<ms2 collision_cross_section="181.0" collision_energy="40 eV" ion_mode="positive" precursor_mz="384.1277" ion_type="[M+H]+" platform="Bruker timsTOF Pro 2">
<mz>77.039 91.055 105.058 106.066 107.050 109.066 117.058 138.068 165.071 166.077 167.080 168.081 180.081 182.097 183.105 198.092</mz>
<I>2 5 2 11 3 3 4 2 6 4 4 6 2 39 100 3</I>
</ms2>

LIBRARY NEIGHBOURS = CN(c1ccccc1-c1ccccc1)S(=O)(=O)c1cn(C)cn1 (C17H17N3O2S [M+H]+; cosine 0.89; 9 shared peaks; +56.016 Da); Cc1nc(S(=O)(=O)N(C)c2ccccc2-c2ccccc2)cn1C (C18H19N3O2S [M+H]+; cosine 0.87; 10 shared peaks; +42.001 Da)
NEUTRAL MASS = 383.1191
FORMULA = C21H21NO4S
FRAGMENTS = 182.097 C13H12N+, 165.071 C13H9+, 106.066 C7H8N+
SMILES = COc1ccc(OC)c(S(=O)(=O)Nc2ccccc2Cc2ccccc2)c1
